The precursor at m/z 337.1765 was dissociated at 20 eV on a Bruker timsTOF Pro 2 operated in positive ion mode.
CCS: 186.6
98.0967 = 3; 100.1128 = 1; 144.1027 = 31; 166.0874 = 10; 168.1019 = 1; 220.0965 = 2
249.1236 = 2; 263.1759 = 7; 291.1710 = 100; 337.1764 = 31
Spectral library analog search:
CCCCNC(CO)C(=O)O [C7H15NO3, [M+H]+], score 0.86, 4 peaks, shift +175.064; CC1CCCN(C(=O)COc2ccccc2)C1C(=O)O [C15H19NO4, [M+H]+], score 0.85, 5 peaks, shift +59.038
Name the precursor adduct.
[M+H]+
Q: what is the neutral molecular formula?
C17H24N2O5
Can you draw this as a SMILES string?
CCCN(CC(=O)O)C1CCN(c2cc(OC)cc(OC)c2)C1=O
